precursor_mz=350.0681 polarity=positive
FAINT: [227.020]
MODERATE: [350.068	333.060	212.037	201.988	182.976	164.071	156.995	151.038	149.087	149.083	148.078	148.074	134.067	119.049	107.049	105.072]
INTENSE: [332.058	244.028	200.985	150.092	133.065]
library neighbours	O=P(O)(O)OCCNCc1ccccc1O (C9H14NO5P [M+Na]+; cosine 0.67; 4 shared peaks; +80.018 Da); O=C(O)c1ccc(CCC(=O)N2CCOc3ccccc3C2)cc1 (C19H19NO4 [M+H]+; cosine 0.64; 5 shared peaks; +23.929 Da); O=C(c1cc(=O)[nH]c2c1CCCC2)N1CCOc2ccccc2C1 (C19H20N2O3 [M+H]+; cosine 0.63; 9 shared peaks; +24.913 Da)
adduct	[M+H]+
formula	C16H15NO6S
smiles	O=C(O)c1cc(S(=O)(=O)N2CCOc3ccccc3C2)ccc1O
name	2-hydroxy-5-(2,3,4,5-tetrahydro-1,4-benzoxazepine-4-sulfonyl)benzoic acid
instrument	Bruker timsTOF Pro 2
collision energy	20 eV
ccs	175.1
